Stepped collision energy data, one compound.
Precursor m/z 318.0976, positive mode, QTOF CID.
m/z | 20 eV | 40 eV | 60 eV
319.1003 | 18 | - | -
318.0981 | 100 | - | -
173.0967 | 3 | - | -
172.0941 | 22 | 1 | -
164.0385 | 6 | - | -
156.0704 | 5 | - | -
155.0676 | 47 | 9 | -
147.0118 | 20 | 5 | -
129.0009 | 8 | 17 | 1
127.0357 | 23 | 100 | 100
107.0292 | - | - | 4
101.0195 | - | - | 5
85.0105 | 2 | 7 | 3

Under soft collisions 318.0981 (C14H18F2NO3S+) leads; under hard collisions 127.0357 (C7H5F2+) leads.
1. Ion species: [M+H]+
2. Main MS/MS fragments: 172.0941 C9H12F2N+, 155.0676 C9H9F2+, 147.0118 C5H7O3S+, 129.0009 C5H5O2S+, 127.0357 C7H5F2+
3. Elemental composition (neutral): C14H17F2NO3S
4. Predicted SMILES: CC(CNC(=O)C1CCS(=O)(=O)C1)c1ccc(F)cc1F
